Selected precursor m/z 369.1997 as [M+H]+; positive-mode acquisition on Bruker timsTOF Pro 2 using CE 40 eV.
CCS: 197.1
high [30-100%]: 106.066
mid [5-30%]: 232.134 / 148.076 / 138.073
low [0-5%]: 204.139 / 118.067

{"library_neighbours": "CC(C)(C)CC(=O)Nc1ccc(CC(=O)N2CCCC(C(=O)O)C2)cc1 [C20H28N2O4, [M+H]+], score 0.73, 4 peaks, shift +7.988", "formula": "C19H26F2N2O3", "precursor_ion": "C19H27F2N2O3+", "smiles": "O=C(Cc1ccc(NC(=O)CC(C)(C)C)cc1)N1CCOCC(F)(F)C1"}
